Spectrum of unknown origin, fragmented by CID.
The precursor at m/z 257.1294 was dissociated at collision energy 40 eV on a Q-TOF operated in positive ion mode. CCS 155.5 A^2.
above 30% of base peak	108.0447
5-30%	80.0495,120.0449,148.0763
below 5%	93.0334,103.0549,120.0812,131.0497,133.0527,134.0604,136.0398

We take [M+H]+, so the intact neutral weighs 257.1294 - 1.0073 = 256.1221 Da.
Neutral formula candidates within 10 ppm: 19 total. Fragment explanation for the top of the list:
C12H17FN2O3 -0.8 ppm, 99%
C15H16N2O2 +3.7 ppm, 100%
C12H20N2O2S -9.5 ppm, 99%
C8H13FN8O +9.7 ppm, 99%
C15H16N2O2 accounts for the largest share of fragment intensity and is selected (+3.7 ppm, RDBE 9).
Product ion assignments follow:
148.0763 C9H10NO+, loss of C6H7NO
120.0449 C7H6NO+, loss of C8H11NO
108.0447 C6H6NO+, loss of C9H11NO
80.0495 C5H6N+, loss of C10H11NO2
Observed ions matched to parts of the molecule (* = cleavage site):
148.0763 *N1CC(C)Oc2ccccc21
108.0447 *C(=O)c1ccn(C)c1
80.0495 *c1ccn(C)c1
The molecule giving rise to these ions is CC1CN(C(=O)c2ccn(C)c2)c2ccccc2O1 (C15H16N2O2).
